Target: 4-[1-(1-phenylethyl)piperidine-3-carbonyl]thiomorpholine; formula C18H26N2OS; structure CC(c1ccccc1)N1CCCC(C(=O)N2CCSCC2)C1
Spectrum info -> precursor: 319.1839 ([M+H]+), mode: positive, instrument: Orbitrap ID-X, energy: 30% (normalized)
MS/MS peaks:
# mz, rel. int. [%]
84.0807, 4
104.0527, 7
105.0697, 54
112.0756, 18
116.0527, 2
135.0803, 14
215.1212, 100
319.1835, 38
